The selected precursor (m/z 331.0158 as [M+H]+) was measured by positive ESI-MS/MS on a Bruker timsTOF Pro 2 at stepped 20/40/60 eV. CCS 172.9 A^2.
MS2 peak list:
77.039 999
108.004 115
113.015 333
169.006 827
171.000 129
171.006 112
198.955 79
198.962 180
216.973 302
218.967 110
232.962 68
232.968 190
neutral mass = 330.0077
formula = C12H11ClN2O5S
fragments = 232.968 C8H6ClO4S+; 216.973 C8H6ClO3S+; 198.962 C8H4ClO2S+; 113.015 C6H6Cl+; 77.039 C6H5+
groups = carboxylic acid; sulfonamide; benzene ring; aryl chloride
name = 3-chloro-2-methyl-5-[(5-methyl-1,2-oxazol-4-yl)sulfamoyl]benzoic acid
smiles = Cc1oncc1NS(=O)(=O)c1cc(Cl)c(C)c(C(=O)O)c1
